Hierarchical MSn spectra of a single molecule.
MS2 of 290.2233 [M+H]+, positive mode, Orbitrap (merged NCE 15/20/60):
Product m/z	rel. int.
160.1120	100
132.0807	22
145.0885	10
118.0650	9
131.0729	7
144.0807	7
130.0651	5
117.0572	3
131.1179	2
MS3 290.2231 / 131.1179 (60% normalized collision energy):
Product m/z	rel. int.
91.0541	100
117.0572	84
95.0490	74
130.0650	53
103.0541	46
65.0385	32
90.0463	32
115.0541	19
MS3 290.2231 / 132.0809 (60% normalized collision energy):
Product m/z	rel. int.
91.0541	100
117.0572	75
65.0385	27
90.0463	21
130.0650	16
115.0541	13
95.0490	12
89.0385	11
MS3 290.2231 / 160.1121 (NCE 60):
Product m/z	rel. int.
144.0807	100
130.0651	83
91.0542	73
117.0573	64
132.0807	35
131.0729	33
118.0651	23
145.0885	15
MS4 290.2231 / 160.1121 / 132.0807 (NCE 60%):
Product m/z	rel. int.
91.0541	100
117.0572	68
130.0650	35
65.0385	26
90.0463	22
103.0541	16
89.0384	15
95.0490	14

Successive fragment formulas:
C17H28N3O+, minus C11H13N gives C6H15N2O+
C17H28N3O+, minus C8H18N2O gives C9H10N+
C17H28N3O+, minus C6H14N2O gives C11H14N+, minus C2H4 gives C9H10N+
Question: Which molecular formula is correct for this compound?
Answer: C17H27N3O
Question: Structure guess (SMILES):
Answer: c1cccc2c1N(C)CCCC2NCCC(=O)NC(C)C
